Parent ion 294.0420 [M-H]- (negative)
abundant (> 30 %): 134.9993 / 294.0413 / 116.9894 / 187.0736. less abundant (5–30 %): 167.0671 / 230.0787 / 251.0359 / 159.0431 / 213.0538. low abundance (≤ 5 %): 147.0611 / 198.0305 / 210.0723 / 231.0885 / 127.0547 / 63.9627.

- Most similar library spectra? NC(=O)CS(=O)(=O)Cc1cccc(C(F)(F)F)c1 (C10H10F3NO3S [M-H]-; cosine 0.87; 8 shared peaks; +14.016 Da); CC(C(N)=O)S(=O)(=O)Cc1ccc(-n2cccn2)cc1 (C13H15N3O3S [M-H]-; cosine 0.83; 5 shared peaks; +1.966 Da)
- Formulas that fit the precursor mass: C11H12F3NO3S (+0.9 ppm), C14H6FN5O2 (-4.3 ppm), C8H10F5NO5 (+4.6 ppm), C15H10N3O2P (-6.1 ppm), C7H12F3NO8 (-7.5 ppm); 51 CHNOPSFCl formulas within 10 ppm
- Which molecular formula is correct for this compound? C11H12F3NO3S
- MS2 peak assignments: 251.0359 C10H10F3O2S-; 134.9993 C3H5NO3S-; 116.9894 C3H3NO2S-
- Output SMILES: CC(C(N)=O)S(=O)(=O)Cc1cccc(C(F)(F)F)c1
- Instrument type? Bruker timsTOF Pro 2
- Which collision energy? 20/40/60 eV combined
- Collision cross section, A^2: 156.4
